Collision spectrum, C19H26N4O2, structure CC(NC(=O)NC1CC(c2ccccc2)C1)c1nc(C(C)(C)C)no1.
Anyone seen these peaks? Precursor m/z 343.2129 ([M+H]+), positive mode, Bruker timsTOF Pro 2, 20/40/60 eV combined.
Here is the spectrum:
{"msms": {"91.0547": [28, "C7H7+"], "115.0546": [3, "C9H7+"], "116.0623": [7, "C9H8+"], "127.0870": [28, "C6H11N2O+"], "129.0702": [5, "C10H9+"], "131.0860": [25, "C10H11+"], "170.1291": [100, "C8H16N3O+"], "196.1083": [3, "C9H14N3O2+"], "343.2130": [2, "C19H27N4O2+"]}}
CCS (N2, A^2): 281.2
